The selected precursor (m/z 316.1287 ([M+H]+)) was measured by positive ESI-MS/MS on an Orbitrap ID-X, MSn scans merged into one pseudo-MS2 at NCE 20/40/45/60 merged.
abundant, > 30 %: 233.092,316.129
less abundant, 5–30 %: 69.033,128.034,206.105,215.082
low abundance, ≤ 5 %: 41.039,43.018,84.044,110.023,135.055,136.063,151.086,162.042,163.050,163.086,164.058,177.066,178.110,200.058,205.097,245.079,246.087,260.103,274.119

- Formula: C16H17N3O4
- Proposed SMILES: COc1cc(NC(=O)c2cc(C)on2)ccc1N1CCCC1=O
